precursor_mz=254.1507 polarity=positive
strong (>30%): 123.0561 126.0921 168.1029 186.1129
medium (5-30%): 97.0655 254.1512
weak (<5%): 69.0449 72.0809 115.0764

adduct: [M+H]+
neutral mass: 253.1426
formula: C12H19N3O3
groups: carboxylic acid, amide, pyrazole
smiles: CCCC(CC(=O)O)NC(=O)CCn1cccn1
instrument: Bruker timsTOF Pro 2
collision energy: 20 eV
ccs: 159.4
